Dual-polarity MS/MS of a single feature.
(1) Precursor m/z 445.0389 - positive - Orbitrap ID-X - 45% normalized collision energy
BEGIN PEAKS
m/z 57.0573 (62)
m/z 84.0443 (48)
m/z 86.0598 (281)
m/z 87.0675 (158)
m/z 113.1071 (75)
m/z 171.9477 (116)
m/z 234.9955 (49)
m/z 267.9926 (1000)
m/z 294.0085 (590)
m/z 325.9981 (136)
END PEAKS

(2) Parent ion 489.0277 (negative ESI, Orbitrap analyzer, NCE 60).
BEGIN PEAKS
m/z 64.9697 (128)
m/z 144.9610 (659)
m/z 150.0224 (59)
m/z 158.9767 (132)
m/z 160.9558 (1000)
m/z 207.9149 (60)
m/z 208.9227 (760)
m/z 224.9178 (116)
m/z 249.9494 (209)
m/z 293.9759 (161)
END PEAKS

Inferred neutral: 444.0316 from 445.0389 as [M+H]+; 444.0295 from 489.0277 as [M+HCOO]-
Based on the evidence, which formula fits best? C18H18Cl2N2O5S
Main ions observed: from the [M+H]+ precursor, 294.0085 C14H10Cl2NO2+; 171.9477 C7H2Cl2O+; 87.0675 C4H9NO+; 86.0598 C4H8NO+; 57.0573 C3H7N+
Best-matching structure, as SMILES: COc1ccc(NC(=O)c2cc(S(=O)(=O)N3CCOCC3)c(Cl)cc2Cl)cc1
